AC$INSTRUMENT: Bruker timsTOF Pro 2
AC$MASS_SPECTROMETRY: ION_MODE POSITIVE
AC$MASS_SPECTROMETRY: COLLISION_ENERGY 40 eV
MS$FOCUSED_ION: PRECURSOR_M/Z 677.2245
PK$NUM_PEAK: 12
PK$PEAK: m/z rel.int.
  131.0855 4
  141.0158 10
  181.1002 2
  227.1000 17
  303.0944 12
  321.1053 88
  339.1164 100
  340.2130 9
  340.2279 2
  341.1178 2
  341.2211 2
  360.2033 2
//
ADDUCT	[2M+H]+
FORMULA	C16H16F2N2O4
SMILES	O=C(c1c(F)cccc1F)N1CCN(C(=O)C2(C(=O)O)CC2)CC1
